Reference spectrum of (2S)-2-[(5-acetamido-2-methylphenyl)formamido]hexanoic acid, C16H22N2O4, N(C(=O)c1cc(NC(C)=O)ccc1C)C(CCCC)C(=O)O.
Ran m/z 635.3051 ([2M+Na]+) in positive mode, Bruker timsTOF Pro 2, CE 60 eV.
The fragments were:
268.097 100
176.071 65
121.029 29
196.076 23
147.044 21
121.065 8
Ion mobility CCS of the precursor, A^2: 241.6
